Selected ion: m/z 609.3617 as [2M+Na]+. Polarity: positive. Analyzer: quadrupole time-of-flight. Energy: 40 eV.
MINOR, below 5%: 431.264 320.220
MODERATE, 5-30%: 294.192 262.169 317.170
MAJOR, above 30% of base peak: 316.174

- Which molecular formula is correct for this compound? C14H23N5O2
